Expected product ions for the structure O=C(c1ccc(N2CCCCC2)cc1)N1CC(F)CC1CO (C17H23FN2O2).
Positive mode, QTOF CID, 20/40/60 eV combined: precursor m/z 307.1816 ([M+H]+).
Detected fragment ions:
| m/z | rel. int. |
|---|---|
| 91.0545 | 2 |
| 92.0508 | 3 |
| 104.0499 | 4 |
| 105.0591 | 6 |
| 117.0596 | 3 |
| 118.0659 | 3 |
| 120.0447 | 3 |
| 132.0449 | 5 |
| 132.0813 | 4 |
| 146.0607 | 3 |
| 160.1125 | 8 |
| 188.1077 | 100 |
| 251.1198 | 6 |
| 307.1824 | 47 |
